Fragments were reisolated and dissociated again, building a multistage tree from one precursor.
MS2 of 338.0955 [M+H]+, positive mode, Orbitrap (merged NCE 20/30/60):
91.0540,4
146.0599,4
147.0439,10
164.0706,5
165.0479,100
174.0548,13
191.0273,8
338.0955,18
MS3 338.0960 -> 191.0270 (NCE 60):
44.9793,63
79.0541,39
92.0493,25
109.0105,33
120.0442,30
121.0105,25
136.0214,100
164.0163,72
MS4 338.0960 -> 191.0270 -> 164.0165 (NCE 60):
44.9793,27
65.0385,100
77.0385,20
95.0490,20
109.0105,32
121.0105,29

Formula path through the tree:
C18H16N3O2S+ -(C9H9NO)-> C9H7N2OS+ -(CHN)-> C8H6NOS+
Give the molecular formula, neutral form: C18H15N3O2S. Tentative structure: Cc1ccc2nc(NC(=O)Cc3noc4ccc(C)cc34)sc2c1.
